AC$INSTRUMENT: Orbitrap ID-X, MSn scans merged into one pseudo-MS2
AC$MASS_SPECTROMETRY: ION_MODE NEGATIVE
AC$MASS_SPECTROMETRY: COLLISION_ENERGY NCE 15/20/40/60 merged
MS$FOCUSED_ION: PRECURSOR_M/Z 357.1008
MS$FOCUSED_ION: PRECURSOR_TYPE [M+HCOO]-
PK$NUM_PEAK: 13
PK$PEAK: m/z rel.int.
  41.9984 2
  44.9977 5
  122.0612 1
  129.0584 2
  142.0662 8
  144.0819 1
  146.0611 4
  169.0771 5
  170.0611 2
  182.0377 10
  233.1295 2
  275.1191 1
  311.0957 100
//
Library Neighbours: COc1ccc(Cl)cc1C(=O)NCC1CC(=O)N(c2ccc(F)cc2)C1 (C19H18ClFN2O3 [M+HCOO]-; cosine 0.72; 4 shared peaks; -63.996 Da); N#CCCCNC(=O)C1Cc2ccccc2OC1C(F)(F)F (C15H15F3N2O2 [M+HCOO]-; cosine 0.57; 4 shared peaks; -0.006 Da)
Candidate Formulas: C9H13FN10S (-1.1 ppm), C16H13FN4O2 (+1.1 ppm), C18H17ClN2O (-1.1 ppm), C13H17ClF4N2 (+3.1 ppm); 23 CHNOPSFCl formulas within 5 ppm
Formula: C18H17ClN2O
Fragments: 311.0957 C18H16ClN2O-, 182.0377 C9H9ClNO-, 169.0771 C11H9N2-, 146.0611 C9H8NO-, 142.0662 C10H8N-
Smiles: O=C(CCc1ccc2cc[nH]c2c1)NCc1cccc(Cl)c1
Name: N-[(3-CHLOROPHENYL)METHYL]-3-(1H-INDOL-6-YL)PROPANAMIDE
